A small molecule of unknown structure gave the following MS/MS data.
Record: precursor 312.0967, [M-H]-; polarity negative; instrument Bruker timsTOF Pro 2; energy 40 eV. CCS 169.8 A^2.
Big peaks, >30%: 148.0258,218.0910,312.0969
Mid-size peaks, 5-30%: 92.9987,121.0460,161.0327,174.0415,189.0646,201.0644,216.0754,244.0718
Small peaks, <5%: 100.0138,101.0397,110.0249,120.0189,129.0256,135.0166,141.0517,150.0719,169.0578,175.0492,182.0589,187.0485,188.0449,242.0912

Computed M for [M-H]-: 312.0967 + 1.0073 = 313.1040
Of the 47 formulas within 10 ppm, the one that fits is C14H14F3N3O2 (+0.5 ppm, RDBE 8).
Observed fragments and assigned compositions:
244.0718 C10H9F3N3O-, loss of C4H4O
218.0910 C9H11F3N3-, loss of C5H2O2
216.0754 C9H9F3N3-, loss of C5H4O2
201.0644 C9H8F3N2-, loss of C5H5NO2
189.0646 C8H8F3N2-, loss of C6H5NO2
174.0415 C7H5F3N2-, loss of C7H8NO2
161.0327 C6H4F3N2-, loss of C8H9NO2
148.0258 C5H3F3N2-, loss of C9H10NO2
92.9987 C5HO2-, loss of C9H12F3N3
Structural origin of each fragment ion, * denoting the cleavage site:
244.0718 *C(=O)N1CCCC(c2cc(C(F)(F)F)[nH]n2)C1
218.0910 *N1CCCC(c2cc(C(F)(F)F)[nH]n2)C1
216.0754 *N1CCCC(c2cc(C(F)(F)F)[nH]n2)C1
201.0644 *CCCC(C*)c1cc(C(F)(F)F)[nH]n1
Compound: 1-(furan-2-carbonyl)-3-[5-(trifluoromethyl)-1H-pyrazol-3-yl]piperidine. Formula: C14H14F3N3O2. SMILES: O=C(c1ccco1)N1CCCC(c2cc(C(F)(F)F)[nH]n2)C1.
